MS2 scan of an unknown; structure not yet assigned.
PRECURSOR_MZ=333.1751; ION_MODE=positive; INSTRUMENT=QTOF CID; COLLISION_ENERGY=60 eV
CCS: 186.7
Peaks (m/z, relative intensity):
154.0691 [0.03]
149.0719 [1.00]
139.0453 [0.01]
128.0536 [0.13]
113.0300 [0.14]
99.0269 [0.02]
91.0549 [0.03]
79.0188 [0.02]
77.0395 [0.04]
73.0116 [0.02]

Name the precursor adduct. [M+H]+
How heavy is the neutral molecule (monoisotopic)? 332.1671
Precursor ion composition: C17H25N4OS+
Dominant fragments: 154.0691 C8H12NS+, 149.0719 C8H9N2O+, 128.0536 C6H10NS+, 113.0300 C5H7NS+
Fragment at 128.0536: C6H10NS+
To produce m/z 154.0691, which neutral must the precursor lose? C9H13N3O
Predicted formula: C17H24N4OS
rdbe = 8
Which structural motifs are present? amide; pyrazole; thiazole
Report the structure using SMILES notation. c1(CC)nc(C)c(C(C)N(C)C(=O)c2cc3n(n2)CCCC3)s1
